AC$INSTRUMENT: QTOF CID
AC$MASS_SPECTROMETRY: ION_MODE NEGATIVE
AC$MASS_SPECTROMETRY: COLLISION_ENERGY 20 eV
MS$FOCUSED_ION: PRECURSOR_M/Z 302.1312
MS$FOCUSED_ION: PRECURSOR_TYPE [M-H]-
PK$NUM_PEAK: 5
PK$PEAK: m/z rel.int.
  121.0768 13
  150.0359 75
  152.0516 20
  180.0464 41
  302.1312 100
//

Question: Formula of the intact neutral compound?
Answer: C16H18FN3O2
Question: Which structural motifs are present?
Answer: amide, alcohol, benzene ring, pyrazole, aryl fluoride
Question: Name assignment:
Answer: 3-cyclopropyl-N-{[3-fluoro-4-(hydroxymethyl)phenyl]methyl}-1-methyl-1H-pyrazole-5-carboxamide
Question: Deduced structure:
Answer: Cn1nc(C2CC2)cc1C(=O)NCc1ccc(CO)c(F)c1
